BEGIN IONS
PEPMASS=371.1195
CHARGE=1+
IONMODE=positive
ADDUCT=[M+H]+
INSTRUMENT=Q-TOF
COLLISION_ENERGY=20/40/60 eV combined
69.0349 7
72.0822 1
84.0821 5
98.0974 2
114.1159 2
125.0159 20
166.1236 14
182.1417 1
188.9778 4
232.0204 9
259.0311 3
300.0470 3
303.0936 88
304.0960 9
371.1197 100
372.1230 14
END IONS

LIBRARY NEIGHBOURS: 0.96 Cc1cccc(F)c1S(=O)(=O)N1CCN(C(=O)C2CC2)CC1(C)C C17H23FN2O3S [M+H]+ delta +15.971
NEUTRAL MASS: 370.1118
FORMULA: C17H23ClN2O3S
FRAGMENTS: 303.0936 C13H20ClN2O2S+, 232.0204 C9H11ClNO2S+, 166.1236 C10H16NO+, 125.0159 C7H6Cl+, 69.0349 C4H5O+
SMILES: C1CC1C(=O)N1CCN(S(=O)(=O)c2cccc(Cl)c2C)C(C)(C)C1
